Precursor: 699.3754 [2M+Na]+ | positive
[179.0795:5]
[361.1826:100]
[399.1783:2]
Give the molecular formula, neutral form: C14H25F3N4O2. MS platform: Bruker timsTOF Pro 2. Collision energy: 20/40/60 eV combined. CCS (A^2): 265.1.
